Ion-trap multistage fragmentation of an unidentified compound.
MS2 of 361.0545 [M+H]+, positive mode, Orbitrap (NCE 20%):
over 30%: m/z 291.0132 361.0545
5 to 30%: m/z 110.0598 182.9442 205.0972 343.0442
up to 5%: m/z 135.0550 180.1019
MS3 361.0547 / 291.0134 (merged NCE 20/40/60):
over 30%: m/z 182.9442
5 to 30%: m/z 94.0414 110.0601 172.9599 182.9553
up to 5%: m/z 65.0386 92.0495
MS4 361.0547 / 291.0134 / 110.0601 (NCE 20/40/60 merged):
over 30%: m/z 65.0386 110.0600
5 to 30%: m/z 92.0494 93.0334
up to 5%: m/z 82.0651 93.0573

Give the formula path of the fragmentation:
C17H18BrN2O2+, minus C4H6O gives C13H12BrN2O+
Formula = C17H17BrN2O2
Smiles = CCCC(=O)Nc1cccc(NC(=O)c2ccccc2Br)c1
